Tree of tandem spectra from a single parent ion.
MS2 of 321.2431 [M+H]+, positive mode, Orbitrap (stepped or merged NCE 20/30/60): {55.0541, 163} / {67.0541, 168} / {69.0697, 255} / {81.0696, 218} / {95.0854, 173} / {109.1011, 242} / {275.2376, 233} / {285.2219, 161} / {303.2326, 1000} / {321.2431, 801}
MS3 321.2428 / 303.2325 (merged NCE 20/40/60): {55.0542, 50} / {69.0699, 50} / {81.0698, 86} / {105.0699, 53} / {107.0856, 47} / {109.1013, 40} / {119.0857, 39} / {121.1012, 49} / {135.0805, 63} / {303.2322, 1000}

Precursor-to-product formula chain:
C20H33O3+, minus H2O gives C20H31O2+
1. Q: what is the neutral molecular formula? C20H32O3
2. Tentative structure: CC1=C(CCC(C)CC(=O)O)C2(C)CCCC(C)(C)C2CC1=O
